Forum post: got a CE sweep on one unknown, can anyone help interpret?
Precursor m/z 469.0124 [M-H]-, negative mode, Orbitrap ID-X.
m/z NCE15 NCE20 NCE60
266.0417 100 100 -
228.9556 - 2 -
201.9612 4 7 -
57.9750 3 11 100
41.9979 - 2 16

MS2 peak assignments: 266.0417 C11H12N3OS2-, 41.9979 CNO-. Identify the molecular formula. C16H19BrN6O2S2. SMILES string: CCN1CCc2c(sc(NC(=S)NC(=O)c3c(Br)cnn3C)c2C(N)=O)C1.
